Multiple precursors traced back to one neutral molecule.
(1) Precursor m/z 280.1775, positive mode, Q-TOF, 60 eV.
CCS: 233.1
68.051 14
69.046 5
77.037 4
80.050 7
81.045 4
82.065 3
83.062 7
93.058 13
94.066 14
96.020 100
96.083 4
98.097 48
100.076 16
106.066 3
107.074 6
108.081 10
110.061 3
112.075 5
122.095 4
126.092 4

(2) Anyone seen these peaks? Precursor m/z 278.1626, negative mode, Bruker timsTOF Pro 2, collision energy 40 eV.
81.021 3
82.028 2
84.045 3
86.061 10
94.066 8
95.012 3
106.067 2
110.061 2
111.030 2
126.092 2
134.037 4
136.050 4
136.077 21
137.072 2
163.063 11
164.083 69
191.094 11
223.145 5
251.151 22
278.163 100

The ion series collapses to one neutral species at 279.1702 from 280.1775 as [M+H]+, 279.1699 from 278.1626 as [M-H]-.
FORMULA	C13H21N5O2
FRAGMENTS	from the [M+H]+ precursor, 100.076 C5H10NO+, 98.097 C6H12N+, 96.020 C3H2N3O+, 94.066 C6H8N+, 68.051 C4H6N+
SMILES	CCC1CN(C(=O)c2c[nH]nn2)CC1N1CCOCC1
NAME	4-[4-ethyl-1-(1H-1,2,3-triazole-4-carbonyl)pyrrolidin-3-yl]morpholine
